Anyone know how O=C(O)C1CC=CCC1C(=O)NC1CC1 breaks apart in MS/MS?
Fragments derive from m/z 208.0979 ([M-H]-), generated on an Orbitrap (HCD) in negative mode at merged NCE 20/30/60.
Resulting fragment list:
strong: 190.0867 [C11H12NO2-] 208.0972 [C11H14NO3-]
medium: 107.0498 [C7H7O-] 160.0761 [C10H10NO-] 162.0918 [C10H12NO-] 164.1074 [C10H14NO-]
weak: 41.9981 [CNO-] 82.0294 [C4H4NO-] 133.0290 [C8H5O2-] 137.0967 [C9H13O-]
